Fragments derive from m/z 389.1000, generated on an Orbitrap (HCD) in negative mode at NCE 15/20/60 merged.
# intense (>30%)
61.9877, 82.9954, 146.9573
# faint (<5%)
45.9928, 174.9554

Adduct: [M-H]-
Formula: C19H22N2O3S2
Smiles: O=C(Nc1ccc2c(c1)CCCN2S(=O)(=O)c1cccs1)C1CCCC1
